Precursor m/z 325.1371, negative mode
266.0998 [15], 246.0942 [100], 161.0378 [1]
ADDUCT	[M-H]-
CANDIDATE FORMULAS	C16H20F2N2O3 (+0.5 ppm), C11H24ClFN6S (-3.7 ppm), C16H23ClF4 (+5.9 ppm), C10H23ClN6O4 (-7.8 ppm); 43 CHNOPSFCl formulas within 10 ppm
FORMULA	C16H20F2N2O3
FRAGMENTS	266.0998 C14H14F2NO2-
SMILES	NC(=O)CC1(O)CCCN(C(=O)CCc2ccc(F)cc2F)C1
NAME	2-{1-[3-(2,4-difluorophenyl)propanoyl]-3-hydroxypiperidin-3-yl}acetamide
INSTRUMENT	Bruker timsTOF Pro 2
COLLISION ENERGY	20 eV
CCS	172.0
